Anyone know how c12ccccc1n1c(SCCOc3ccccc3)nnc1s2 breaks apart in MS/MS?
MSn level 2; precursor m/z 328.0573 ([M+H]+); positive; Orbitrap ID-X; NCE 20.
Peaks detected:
mz         intensity  annotation
--------------------------------
121.0646   9.1        C8H9O+
205.9842   11.9       C8H4N3S2+
207.9997   8.6        C8H6N3S2+
234.0155   11.4       C10H8N3S2+
328.0572   100.0      C16H14N3OS2+
